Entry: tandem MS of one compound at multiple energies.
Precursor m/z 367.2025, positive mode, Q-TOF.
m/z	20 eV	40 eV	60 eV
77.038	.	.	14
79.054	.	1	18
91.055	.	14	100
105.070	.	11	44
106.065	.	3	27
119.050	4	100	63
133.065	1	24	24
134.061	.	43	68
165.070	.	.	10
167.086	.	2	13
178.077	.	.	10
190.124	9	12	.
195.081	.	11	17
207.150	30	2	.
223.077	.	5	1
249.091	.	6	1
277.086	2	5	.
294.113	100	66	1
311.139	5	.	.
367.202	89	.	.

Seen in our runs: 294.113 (C18H16NO3+) tops the low-energy scan, 91.055 (C7H7+) tops the high-energy scan.
Which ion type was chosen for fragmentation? [M+H]+
Dominant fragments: 294.113 C18H16NO3+; 207.150 C12H19N2O+; 190.124 C12H16NO+; 134.061 C8H8NO+; 133.065 C9H9O+; 119.050 C8H7O+; 106.065 C7H8N+; 105.070 C8H9+
Assigned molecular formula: C22H26N2O3
Give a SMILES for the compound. CCC(C)NC(=O)c1cccc(CNC(=O)C2COc3ccccc3C2)c1
